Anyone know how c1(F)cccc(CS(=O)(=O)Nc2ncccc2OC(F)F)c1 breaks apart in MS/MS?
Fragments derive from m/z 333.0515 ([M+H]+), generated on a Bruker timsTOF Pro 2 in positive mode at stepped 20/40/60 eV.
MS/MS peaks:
abundant [30-100%]: 109.0451 [C7H6F+]
less abundant [5-30%]: 83.0294; 269.0904; 333.0520 [C13H12F3N2O3S+]
low abundance [0-5%]: 207.0043
Collision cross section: 160.3
